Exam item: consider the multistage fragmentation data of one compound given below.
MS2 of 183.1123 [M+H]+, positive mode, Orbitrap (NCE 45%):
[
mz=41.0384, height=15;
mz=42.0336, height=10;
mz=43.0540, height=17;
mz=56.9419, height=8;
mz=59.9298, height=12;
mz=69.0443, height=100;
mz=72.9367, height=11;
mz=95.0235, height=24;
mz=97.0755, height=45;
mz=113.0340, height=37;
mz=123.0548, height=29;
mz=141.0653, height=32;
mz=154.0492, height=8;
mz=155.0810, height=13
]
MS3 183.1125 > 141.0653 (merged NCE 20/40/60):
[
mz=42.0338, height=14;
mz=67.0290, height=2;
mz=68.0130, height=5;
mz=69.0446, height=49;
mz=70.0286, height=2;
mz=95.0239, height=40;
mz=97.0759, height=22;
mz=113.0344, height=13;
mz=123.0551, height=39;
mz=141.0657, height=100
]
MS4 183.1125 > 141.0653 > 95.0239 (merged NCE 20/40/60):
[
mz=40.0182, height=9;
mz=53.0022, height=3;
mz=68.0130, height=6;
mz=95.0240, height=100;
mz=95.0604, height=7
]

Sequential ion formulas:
C9H15N2O2+ -(C3H6)-> C6H9N2O2+ -(C2H6O)-> C4H3N2O+
- What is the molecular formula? C9H14N2O2
- Translate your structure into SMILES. CCn1cc(C(=O)O)c(C(C)C)n1
